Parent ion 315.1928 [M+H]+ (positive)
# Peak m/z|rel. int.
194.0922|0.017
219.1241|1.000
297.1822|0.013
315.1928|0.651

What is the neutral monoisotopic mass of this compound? 314.1855
Formulas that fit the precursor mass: C16H22N6O (0.0 ppm), C18H25F3O (-0.7 ppm), C16H30N2S2 (+1.5 ppm), C15H26N2O5 (+4.3 ppm); 11 CHNOPSFCl formulas within 5 ppm
Determine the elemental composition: C16H22N6O
Major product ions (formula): 219.1241 C11H15N4O+
Give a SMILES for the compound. Cc1cc(C)n(CCNC(=O)c2ccc(N3CCCC3)nn2)n1
Instrument: Orbitrap ID-X
Collision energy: NCE 20
